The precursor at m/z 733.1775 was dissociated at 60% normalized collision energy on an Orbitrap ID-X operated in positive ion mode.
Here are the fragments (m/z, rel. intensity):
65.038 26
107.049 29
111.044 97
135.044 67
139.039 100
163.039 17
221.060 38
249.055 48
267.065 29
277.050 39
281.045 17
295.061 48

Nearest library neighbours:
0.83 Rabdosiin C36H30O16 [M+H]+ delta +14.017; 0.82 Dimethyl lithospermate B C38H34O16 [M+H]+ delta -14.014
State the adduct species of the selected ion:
[M+H]+
Formula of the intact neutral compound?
C37H32O16
Formula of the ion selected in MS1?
C37H33O16+
Note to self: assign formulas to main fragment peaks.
295.061 C17H11O5+; 277.050 C17H9O4+; 249.055 C16H9O3+; 221.060 C15H9O2+; 139.039 C7H7O3+; 135.044 C8H7O2+; 111.044 C6H7O2+; 107.049 C7H7O+
Compound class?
2-arylbenzofuran flavonoids
What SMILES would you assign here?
c12c(O)ccc(C=CC(=O)OC(Cc3ccc(O)c(O)c3)C(=O)O)c1C(C(=O)OC(Cc1ccc(O)c(O)c1)C(=O)OC)C(c1ccc(O)c(O)c1)O2
What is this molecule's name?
9''-Methyl salvianolate B
